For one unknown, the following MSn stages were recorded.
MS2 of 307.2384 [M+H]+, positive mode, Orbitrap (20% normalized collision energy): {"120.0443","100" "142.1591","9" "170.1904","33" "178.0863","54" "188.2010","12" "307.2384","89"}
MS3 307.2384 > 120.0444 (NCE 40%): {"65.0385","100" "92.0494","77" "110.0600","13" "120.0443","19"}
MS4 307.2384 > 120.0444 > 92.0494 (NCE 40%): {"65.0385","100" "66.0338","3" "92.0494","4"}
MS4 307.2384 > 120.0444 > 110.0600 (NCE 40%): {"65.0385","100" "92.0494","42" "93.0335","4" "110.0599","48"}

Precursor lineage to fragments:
C18H31N2O2+ -(C11H25NO)-> C7H6NO+ -(CO)-> C6H6N+
{"formula": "C18H30N2O2", "class": "Benzene and substituted derivatives / Benzoic acids and derivatives", "name": "butacaine", "smiles": "C(C)CCN(CCCC)CCCOC(=O)c1ccc(N)cc1"}
